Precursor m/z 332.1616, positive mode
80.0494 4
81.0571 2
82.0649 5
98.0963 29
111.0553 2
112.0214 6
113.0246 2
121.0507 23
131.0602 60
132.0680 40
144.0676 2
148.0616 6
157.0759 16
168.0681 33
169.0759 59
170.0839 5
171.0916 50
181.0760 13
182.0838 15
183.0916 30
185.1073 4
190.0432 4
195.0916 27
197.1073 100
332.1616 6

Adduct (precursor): [M+H]+. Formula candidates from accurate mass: C18H17N7 (-0.7 ppm), C13H28F2NO2PS (-1.0 ppm), C10H21N9O2S (+1.3 ppm), C9H23ClFN7O3 (+2.5 ppm), C15H23F2N3OS (+4.0 ppm); 21 CHNOPSFCl formulas within 5 ppm. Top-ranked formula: C18H17N7. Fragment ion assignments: 197.1073 C13H13N2+; 171.0916 C11H11N2+; 169.0759 C11H9N2+; 168.0681 C11H8N2+; 131.0602 C8H7N2+. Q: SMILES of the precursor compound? c1cnc2nc(C3CCN(c4ccc5nncn5n4)CC3)ccc2c1. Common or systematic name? 2-(1-{[1,2,4]triazolo[4,3-b]pyridazin-6-yl}piperidin-4-yl)-1,8-naphthyridine. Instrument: Orbitrap ID-X. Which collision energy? NCE 60.
